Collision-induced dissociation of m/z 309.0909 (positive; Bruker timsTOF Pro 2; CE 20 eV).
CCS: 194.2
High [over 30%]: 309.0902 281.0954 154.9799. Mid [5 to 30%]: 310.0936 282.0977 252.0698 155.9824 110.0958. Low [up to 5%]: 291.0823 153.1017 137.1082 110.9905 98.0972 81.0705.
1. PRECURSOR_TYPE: [M+H]+
2. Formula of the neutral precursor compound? C14H16N2O4S
3. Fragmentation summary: 281.0954 C13H17N2O3S+, 252.0698 C12H14NO3S+, 154.9799 C6H3O3S+
4. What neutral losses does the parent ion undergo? CO (carbon monoxide) to 281.0954
5. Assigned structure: O=C1CN(C(=O)c2ccc(C(=O)O)s2)C2CCCCC2N1
